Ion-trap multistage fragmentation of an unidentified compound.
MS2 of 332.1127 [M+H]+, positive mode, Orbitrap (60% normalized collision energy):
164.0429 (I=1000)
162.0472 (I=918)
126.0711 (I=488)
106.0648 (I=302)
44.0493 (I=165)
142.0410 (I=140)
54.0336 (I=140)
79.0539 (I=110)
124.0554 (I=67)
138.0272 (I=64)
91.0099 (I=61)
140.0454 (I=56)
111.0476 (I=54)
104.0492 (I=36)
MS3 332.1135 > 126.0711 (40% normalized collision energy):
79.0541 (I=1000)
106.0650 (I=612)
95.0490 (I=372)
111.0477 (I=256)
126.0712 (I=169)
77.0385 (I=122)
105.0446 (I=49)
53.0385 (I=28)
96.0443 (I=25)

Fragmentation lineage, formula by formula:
C13H14F4N5O+ -(C6H5F3N4O)-> C7H9FN+
Determine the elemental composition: C13H13F4N5O
Connectivity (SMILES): Cc1cccc(NC(=O)NC(C)c2nc(C(F)(F)F)n[nH]2)c1F
